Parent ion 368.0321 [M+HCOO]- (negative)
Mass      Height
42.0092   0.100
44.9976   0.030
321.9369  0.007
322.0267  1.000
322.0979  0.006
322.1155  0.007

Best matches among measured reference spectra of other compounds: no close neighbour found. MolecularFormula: C13H11Cl2N5O. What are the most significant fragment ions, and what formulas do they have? 322.0267 C13H10Cl2N5O-. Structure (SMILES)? Cn1nnnc1NCc1ccc(-c2ccc(Cl)cc2Cl)o1. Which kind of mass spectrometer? Orbitrap ID-X. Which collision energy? NCE 15%.
